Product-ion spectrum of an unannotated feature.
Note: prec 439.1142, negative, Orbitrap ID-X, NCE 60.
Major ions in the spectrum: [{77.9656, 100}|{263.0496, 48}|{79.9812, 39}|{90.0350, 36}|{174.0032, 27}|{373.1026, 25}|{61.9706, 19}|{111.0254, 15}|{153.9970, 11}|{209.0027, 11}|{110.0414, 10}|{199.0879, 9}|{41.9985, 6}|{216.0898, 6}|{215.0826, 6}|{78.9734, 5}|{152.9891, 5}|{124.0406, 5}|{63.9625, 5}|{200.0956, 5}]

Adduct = [M+HCOO]-
Formula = C19H20F2N2O3S
Smiles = NS(=O)(=O)c1cc(C(=O)N2CCCCC2Cc2ccc(F)cc2)ccc1F
